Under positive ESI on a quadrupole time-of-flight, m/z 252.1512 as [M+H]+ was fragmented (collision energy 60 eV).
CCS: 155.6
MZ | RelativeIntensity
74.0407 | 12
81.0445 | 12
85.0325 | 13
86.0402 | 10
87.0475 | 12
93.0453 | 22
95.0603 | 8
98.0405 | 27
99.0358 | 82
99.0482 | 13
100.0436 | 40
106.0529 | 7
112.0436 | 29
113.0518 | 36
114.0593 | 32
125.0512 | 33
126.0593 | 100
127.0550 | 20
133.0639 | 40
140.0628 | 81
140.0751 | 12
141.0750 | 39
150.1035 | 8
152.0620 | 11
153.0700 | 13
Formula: C13H18FN3O
Smiles: CCc1ncnc(N2CCOCC2C2CC2)c1F
